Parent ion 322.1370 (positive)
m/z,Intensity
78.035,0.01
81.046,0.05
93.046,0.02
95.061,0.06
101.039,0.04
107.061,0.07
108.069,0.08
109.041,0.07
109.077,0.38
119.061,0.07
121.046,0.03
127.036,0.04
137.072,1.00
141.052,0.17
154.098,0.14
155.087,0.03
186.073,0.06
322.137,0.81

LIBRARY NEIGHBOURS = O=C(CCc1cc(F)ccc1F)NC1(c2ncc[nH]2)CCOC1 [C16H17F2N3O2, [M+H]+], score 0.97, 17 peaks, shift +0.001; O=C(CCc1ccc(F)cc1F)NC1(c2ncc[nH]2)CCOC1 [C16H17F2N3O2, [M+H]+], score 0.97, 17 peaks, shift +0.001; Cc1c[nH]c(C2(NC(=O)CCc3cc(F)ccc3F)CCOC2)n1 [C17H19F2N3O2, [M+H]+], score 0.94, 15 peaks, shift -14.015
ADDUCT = [M+H]+
CANDIDATE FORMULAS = C16H17F2N3O2 (+2.6 ppm), C15H19N3O5 (-8.6 ppm), C9H22F3N5S2 (+8.9 ppm); 42 CHNOPSFCl formulas within 10 ppm
FORMULA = C16H17F2N3O2
GROUPS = amide; benzene ring; imidazole; aryl fluoride
SMILES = O=C(CCc1cccc(F)c1F)NC1(c2ncc[nH]2)CCOC1
INSTRUMENT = Bruker timsTOF Pro 2
COLLISION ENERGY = 20/40/60 eV combined
CCS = 164.1
